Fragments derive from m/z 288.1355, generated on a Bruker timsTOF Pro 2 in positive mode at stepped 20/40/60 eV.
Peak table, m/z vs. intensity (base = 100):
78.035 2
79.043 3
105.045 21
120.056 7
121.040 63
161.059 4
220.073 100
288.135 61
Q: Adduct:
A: [M+H]+
Q: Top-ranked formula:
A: C15H17N3O3
Q: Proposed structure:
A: O=C(CCc1nc(-c2cccnc2)no1)OC1CCCC1
